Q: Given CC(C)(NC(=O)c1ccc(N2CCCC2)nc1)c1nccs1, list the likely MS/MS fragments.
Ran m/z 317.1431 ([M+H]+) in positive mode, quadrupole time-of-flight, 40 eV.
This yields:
strong (>30%): 175.087 [C10H11N2O+] 232.145 [C13H18N3O+]
medium (5-30%): 150.067 [C7H8N3O+] 190.099 [C10H12N3O+] 191.119 192.114 [C10H14N3O+] 217.122 [C12H15N3O+]
weak (<5%): 147.093 [C9H11N2+] 161.075
